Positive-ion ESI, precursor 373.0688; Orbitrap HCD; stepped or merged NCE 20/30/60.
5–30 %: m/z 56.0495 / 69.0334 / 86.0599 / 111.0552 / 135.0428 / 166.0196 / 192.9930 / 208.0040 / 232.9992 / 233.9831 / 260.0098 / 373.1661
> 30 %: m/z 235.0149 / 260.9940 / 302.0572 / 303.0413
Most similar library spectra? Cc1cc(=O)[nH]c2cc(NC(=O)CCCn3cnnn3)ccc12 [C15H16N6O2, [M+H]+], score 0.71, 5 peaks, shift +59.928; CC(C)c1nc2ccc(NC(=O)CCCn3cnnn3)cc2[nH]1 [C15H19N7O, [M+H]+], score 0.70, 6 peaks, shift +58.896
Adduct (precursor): [M+H]+
Provide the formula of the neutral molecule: C13H11F3N6O2S
Formula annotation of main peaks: 303.0413 C12H10F3N2O2S+; 260.9940 C9H4F3N2O2S+; 235.0149 C8H6F3N2OS+
Which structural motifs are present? amide, benzene ring, thiazole, trifluoromethyl
Suggested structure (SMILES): O=C(CCCn1cnnn1)Nc1nc2ccc(OC(F)(F)F)cc2s1
